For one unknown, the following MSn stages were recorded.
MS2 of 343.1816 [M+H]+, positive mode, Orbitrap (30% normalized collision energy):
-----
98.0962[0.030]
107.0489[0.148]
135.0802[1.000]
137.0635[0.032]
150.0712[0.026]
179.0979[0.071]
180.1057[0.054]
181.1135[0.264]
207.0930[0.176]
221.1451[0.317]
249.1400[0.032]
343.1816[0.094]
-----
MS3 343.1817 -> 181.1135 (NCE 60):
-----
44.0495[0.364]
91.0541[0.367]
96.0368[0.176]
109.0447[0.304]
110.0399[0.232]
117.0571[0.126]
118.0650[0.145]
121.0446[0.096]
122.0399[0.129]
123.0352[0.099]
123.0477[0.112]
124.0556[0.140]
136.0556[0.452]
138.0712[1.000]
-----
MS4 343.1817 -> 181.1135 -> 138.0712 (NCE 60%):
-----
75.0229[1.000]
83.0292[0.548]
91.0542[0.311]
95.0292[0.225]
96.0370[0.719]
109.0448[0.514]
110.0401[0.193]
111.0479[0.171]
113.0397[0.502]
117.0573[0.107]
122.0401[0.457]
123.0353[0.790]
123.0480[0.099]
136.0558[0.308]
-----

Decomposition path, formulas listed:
C20H24FN2O2+ -(C10H10O2)-> C10H14FN2+ -(C2H5N)-> C8H9FN+
Give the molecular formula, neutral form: C20H23FN2O2. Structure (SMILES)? CCC(Oc1ccccc1)C(=O)N1CCN(c2ccc(F)cc2)CC1.
